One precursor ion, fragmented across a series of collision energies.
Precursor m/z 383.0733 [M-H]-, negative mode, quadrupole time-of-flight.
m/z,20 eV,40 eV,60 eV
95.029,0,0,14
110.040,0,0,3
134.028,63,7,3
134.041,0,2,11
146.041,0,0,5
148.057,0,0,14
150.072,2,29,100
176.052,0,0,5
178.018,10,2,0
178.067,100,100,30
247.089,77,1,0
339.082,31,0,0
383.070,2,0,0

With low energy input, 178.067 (C10H9FNO-) is the prominent product ion; with high energy input, 150.072 (C9H9FN-) is.
fragments	339.082 C15H16FN2O4S-; 247.089 C13H12FN2O2-; 178.067 C10H9FNO-; 178.018 C5H8NO4S-; 150.072 C9H9FN-; 148.057 C9H7FN-; 134.041 C8H5FN-; 134.028 C4H8NO2S-
formula	C16H17FN2O6S
smiles	O=C(O)C1CS(=O)(=O)CCN1C(=O)C1CCN(c2ccc(F)cc2)C1=O
